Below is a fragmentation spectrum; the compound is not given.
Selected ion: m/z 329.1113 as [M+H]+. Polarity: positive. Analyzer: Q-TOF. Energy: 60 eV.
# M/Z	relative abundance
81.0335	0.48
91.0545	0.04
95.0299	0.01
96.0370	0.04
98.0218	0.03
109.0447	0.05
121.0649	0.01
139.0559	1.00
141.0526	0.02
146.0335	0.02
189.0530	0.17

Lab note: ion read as [M+H]+, so M = 329.1113 - 1.0073 = 328.1040 Da.
Taking C15H15F3N2O3 from the 70 candidates at 10 ppm (+1.7 ppm error, RDBE 8).
Key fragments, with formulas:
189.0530 C9H8F3O+, loss of C6H8N2O2
91.0545 C7H7+, loss of C8H9F3N2O3; benzyl/tropylium
81.0335 C5H5O+, loss of C10H11F3N2O2
We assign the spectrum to 3-[(furan-2-yl)methyl]-1-[2,2,2-trifluoro-1-(4-methoxyphenyl)ethyl]urea, formula C15H15F3N2O3, SMILES COc1ccc(C(NC(=O)NCc2ccco2)C(F)(F)F)cc1.
